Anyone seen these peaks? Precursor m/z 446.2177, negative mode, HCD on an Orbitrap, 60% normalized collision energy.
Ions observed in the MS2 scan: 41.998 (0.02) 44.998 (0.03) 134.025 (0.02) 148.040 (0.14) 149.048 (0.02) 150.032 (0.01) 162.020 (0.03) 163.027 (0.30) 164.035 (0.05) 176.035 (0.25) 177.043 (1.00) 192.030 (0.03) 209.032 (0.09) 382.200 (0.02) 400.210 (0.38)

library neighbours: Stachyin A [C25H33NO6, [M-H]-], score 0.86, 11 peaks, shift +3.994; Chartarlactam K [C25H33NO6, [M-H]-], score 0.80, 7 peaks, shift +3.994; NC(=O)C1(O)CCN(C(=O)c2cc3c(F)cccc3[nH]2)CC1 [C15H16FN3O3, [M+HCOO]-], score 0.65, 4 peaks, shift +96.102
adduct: [M+HCOO]-
formula: C23H31NO5
fragments: 400.210 C23H30NO5-; 177.043 C9H7NO3-; 176.035 C9H6NO3-; 163.027 C8H5NO3-; 148.040 C8H6NO2-
class: Isoindoles and derivatives / Isoindolines
smiles: C1(=O)NCc2c1cc(O)c1c2OC2(C1)C(C)CCC1C(C)(C)C(O)C(O)CC12C
name: Chartarlactam J
reported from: Stachybotrys chartarum
